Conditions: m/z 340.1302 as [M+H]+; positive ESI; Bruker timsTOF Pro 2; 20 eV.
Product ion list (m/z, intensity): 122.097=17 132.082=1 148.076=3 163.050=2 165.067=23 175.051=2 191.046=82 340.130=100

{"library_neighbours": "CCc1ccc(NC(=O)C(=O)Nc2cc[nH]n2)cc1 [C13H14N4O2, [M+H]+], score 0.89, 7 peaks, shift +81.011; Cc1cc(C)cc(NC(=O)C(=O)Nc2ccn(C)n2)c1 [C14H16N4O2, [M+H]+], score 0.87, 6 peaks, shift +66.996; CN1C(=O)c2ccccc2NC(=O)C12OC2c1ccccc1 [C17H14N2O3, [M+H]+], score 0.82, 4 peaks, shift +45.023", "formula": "C18H17N3O4", "smiles": "CCc1ccccc1NC(=O)C(=O)Nc1ccc2c(c1)oc(=O)n2C"}
